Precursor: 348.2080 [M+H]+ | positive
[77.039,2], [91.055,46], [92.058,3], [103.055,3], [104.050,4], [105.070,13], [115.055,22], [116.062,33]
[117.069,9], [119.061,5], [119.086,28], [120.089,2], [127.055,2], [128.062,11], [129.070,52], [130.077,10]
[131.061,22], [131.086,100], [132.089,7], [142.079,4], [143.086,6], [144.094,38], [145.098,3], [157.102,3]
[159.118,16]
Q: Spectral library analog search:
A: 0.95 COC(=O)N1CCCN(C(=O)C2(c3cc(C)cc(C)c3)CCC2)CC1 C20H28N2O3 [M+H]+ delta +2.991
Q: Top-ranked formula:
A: C22H25N3O
Q: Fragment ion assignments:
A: 131.086 C10H11+; 129.070 C10H9+; 91.055 C7H7+
Q: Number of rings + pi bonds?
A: 12
Q: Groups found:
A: amide, benzene ring, imidazole
Q: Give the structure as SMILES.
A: Cc1cc(C)cc(C2(C(=O)N(C)Cc3nc4ccccc4[nH]3)CCC2)c1
Q: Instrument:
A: Bruker timsTOF Pro 2
Q: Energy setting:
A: 60 eV
Q: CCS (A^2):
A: 188.2
